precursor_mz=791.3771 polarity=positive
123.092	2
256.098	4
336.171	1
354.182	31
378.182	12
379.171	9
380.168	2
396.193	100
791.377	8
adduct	[2M+H]+
formula	C22H25N3O4
fragments	396.193 C22H26N3O4+, 378.182 C22H24N3O3+, 354.182 C20H24N3O3+
smiles	O=C1CC2CCC(CN1)N2C(=O)c1ccc2c(c1)C(=O)N(C1CCCCC1)C2=O
instrument	Bruker timsTOF Pro 2
collision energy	20/40/60 eV combined
ccs	268.2
